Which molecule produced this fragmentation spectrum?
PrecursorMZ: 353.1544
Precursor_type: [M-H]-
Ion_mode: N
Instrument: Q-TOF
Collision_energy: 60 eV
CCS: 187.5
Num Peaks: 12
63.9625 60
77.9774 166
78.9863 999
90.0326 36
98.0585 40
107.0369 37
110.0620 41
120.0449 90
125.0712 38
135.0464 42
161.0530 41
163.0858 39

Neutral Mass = 354.1613
Precursor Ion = C17H25N2O4S-
Fragments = 120.0449 C7H6NO-; 78.9863 CH3O2S-; 77.9774 CH2O2S-
Formula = C17H26N2O4S
Rdbe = 6
Groups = amide; methoxy; aniline nitrogen; benzene ring; pyrrolidine
Smiles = COc1ccccc1N1CCC(NC(=O)CS(=O)(=O)C(C)(C)C)C1
